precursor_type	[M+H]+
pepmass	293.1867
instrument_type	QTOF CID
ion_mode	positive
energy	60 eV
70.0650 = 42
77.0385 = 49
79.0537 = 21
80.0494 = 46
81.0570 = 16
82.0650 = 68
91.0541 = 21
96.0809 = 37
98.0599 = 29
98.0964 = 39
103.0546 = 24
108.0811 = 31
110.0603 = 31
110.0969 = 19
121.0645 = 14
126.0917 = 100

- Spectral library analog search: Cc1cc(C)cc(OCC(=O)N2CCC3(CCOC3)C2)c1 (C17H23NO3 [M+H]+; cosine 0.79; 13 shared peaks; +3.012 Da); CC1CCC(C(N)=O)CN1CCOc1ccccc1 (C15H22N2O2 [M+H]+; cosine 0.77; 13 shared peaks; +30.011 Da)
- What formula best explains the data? C16H24N2O3
- Are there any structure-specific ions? 91.0541 = benzyl/tropylium; 77.0385 = phenyl
- Which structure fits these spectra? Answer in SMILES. CCc1cccc(OCCN2CCCC(O)(C(N)=O)C2)c1
